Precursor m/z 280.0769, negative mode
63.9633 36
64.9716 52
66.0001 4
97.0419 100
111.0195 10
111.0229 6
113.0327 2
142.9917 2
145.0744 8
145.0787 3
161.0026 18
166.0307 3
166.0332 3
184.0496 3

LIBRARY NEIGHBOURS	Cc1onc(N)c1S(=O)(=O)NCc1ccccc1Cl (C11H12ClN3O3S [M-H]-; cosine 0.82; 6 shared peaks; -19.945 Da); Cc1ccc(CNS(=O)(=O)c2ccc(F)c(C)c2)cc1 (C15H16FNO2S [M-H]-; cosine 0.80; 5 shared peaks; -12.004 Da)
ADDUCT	[M-H]-
NEUTRAL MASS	281.0834
FORMULA	C12H15N3O3S
FRAGMENTS	97.0419 C4H5N2O-; 64.9716 HO2S-; 63.9633 O2S-
SMILES	c1(CNS(=O)(=O)c2c(N)noc2C)ccc(C)cc1
INSTRUMENT	Bruker timsTOF Pro 2
COLLISION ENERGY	40 eV
CCS	164.4
